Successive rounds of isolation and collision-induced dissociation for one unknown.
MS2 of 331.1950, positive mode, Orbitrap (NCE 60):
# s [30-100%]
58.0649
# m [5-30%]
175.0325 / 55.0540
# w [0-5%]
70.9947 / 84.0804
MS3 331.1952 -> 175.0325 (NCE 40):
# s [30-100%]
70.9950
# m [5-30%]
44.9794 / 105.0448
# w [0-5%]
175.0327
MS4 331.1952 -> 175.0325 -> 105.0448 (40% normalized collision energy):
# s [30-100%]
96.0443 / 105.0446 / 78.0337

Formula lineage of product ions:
C18H27N4S+ -(C9H20N2)-> C9H7N2S+
Precursor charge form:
[M+H]+
State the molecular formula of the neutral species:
C18H26N4S
Putative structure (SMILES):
C1(NCc2csc(-c3ccccn3)n2)CC(C)(C)NC(C)(C)C1
